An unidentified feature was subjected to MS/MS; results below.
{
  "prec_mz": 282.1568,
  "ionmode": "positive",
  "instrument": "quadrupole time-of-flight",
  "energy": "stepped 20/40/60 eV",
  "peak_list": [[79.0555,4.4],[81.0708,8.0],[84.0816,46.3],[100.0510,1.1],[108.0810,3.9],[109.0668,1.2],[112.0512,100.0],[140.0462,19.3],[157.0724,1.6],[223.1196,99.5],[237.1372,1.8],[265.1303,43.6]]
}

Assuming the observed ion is [M+H]+, M is 282.1568 - 1.0073 = 281.1495 Da.
Tolerance 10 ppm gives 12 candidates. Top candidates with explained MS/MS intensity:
C9H20FN5O4 -1.5 ppm, 98%
C12H19N5O3 +2.6 ppm, 100%
C10H21F2N5S +3.4 ppm, 69%
Best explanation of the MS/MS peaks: C12H19N5O3 (+2.6 ppm, RDBE 6).
Observed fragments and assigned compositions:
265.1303 C12H17N4O3+, loss of ammonia (H3N)
223.1196 C10H15N4O2+, loss of C2H5NO
140.0462 C5H6N3O2+, loss of C7H14N2O
112.0512 C4H6N3O+, loss of C8H14N2O2
108.0810 C7H10N+, loss of C5H10N4O3
84.0816 C5H10N+, loss of C7H10N4O3; tetrahydropyridinium (piperidine type)
81.0708 C6H9+, loss of C6H11N5O3
79.0555 C6H7+, loss of C6H13N5O3
Likely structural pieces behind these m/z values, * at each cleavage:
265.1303 *C(=O)CC1CCCCN1C(=O)Cn1ncn(C)c1=O
223.1196 *C1CCCCN1C(=O)Cn1ncn(C)c1=O
140.0462 *C(=O)Cn1ncn(C)c1=O
112.0512 *Cn1ncn(C)c1=O
The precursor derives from 2-{1-[2-(4-methyl-5-oxo-4,5-dihydro-1H-1,2,4-triazol-1-yl)acetyl]piperidin-2-yl}acetamide (C12H19N5O3), SMILES Cn1cnn(CC(=O)N2CCCCC2CC(N)=O)c1=O.
